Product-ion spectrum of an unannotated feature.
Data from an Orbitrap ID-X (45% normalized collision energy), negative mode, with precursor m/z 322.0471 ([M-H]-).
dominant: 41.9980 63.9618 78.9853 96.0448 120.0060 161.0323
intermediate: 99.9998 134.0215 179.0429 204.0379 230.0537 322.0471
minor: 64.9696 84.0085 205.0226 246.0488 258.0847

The [M-H]- assignment implies a neutral mass of 322.0471 + 1.0073 = 323.0544 Da.
How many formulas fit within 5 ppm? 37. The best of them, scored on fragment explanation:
C15H15FNO2PS -0.4 ppm, 91%
C14H11F2N3O2S +1.2 ppm, 91%
C7H19FN3O4PS2 +1.6 ppm, 91%
C11H12F3N3O3S -2.4 ppm, 95%
Going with C11H12F3N3O3S here - most fragments fit it, -2.4 ppm off, RDBE 6.
Fragment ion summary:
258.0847 C11H11F3N3O-, loss of sulfur dioxide (O2S)
230.0537 C9H7F3N3O-, loss of C2H4O2S
96.0448 C5H6NO-, loss of C6H5F3N2O2S
78.9853 CH3O2S-, loss of C10H8F3N3O
63.9618 O2S-, loss of C11H11F3N3O
41.9980 CNO-, loss of C10H11F3N2O2S; cyanate
Fragmentation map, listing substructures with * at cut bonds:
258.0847 *CCC(C*)NC(=O)c1cc(C(F)(F)F)nc(C)n1
The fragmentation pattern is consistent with c1(C)nc(C(=O)NC2CCS(=O)(=O)C2)cc(C(F)(F)F)n1, formula C11H12F3N3O3S.
